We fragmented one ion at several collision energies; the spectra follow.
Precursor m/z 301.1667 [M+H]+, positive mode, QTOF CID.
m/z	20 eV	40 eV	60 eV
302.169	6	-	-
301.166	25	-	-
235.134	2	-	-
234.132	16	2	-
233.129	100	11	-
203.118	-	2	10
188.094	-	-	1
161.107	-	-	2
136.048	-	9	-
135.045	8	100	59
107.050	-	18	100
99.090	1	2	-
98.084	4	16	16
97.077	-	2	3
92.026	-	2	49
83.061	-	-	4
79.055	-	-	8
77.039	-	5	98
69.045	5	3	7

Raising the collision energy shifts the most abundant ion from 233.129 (C13H17N2O2+) to 107.050 (C7H7O+).
Molecular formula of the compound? C16H20N4O2
Elucidated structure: COc1cccc(C(=O)N2CCN(C)C(c3ncc[nH]3)C2)c1
